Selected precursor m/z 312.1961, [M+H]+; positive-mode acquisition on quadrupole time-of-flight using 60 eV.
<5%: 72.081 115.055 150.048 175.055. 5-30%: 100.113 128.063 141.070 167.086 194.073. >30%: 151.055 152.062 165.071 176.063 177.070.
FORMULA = C20H25NO2
FRAGMENTS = 194.073 C14H10O+, 177.070 C14H9+, 176.063 C14H8+, 167.086 C13H11+, 165.071 C13H9+, 152.062 C12H8+, 151.055 C12H7+, 100.113 C6H14N+
RDBE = 9
SMILES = CCN(CC(C)(C)O)C(=O)C1CC1c1cccc2ccccc12
